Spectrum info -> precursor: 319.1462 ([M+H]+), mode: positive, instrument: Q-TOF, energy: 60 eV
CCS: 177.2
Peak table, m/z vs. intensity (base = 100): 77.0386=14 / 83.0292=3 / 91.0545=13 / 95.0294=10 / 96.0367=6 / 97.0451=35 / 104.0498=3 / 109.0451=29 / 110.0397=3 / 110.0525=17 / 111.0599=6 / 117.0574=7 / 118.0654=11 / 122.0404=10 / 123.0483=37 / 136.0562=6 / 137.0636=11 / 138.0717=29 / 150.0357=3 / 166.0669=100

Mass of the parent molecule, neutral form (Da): 318.1380. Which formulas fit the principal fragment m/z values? 166.0669 C9H9FNO+, 138.0717 C8H9FN+, 123.0483 C7H6FN+, 118.0654 C8H8N+, 109.0451 C7H6F+, 97.0451 C6H6F+, 91.0545 C7H7+, 77.0386 C6H5+. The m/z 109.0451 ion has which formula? C7H6F+. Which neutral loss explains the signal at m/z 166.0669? C8H11NO2. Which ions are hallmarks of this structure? 109.0451 = fluorobenzyl; 91.0545 = benzyl/tropylium; 77.0386 = phenyl. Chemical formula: C17H19FN2O3. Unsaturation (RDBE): 9. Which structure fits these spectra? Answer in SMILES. c1c(NC(=O)c2ccc(N(C)C)cc2F)ccc(OC)c1CO.
